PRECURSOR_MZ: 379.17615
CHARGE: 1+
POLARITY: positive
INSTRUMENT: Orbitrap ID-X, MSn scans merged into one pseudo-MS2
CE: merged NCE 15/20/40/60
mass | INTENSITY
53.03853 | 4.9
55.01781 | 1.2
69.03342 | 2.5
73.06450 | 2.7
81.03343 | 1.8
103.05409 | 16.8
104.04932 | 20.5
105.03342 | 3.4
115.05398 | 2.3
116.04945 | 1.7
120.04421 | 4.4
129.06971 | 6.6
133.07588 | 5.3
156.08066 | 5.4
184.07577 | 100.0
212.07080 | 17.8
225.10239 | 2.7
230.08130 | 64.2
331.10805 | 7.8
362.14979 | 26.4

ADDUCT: [M+NH4]+
FORMULA: C21H19N3O3
SMILES: CNC(=O)c1cccc(NC(=O)c2nc(-c3ccccc3)oc2C2CC2)c1
